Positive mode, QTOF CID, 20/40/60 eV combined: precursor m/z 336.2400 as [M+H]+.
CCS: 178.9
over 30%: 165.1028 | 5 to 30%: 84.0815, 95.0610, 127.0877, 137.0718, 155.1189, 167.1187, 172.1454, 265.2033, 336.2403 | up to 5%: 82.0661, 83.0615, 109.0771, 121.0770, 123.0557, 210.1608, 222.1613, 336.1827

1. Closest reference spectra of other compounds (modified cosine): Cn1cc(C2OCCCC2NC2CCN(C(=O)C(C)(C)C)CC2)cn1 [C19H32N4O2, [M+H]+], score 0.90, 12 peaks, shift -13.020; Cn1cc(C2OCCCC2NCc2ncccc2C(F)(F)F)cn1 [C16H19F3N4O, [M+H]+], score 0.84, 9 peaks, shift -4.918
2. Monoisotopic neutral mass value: 335.2321
3. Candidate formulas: C17H29N5O2 (+1.8 ppm), C15H34N3O3P (-3.1 ppm), C16H33NO6 (+5.8 ppm), C17H34FNO2S (+9.8 ppm); 11 CHNOPSFCl formulas within 10 ppm
4. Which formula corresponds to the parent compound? C17H29N5O2
5. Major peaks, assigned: 172.1454 C8H18N3O+, 165.1028 C9H13N2O+, 137.0718 C7H9N2O+, 95.0610 C5H7N2+, 84.0815 C5H10N+
6. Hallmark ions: 84.0815 = tetrahydropyridinium (piperidine type)
7. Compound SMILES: CCNC(=O)N1CCC(NC2CCCOC2c2cnn(C)c2)CC1
